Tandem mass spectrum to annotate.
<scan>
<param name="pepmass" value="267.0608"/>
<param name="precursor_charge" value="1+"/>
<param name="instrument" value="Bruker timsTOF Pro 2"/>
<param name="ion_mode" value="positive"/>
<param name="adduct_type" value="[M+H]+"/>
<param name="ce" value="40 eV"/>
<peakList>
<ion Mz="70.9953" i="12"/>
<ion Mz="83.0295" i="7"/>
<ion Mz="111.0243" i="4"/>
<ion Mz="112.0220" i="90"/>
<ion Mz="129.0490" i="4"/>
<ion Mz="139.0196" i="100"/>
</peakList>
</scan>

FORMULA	C12H11FN2O2S
SMILES	Cc1nc(CNC(=O)c2c(O)cccc2F)cs1
NAME	2-fluoro-6-hydroxy-N-[(2-methyl-1,3-thiazol-4-yl)methyl]benzamide
